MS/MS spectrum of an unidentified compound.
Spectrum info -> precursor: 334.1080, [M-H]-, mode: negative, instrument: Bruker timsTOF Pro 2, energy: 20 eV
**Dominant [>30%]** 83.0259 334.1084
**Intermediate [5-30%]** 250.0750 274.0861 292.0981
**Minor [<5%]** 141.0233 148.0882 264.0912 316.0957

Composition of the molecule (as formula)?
C15H18ClN5O2
Molecular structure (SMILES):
Cc1nc(C2(NC(=O)c3[nH]nc(C4CC4)c3Cl)CCCC2)no1
Name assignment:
4-chloro-3-cyclopropyl-N-[1-(5-methyl-1,2,4-oxadiazol-3-yl)cyclopentyl]-1H-pyrazole-5-carboxamide
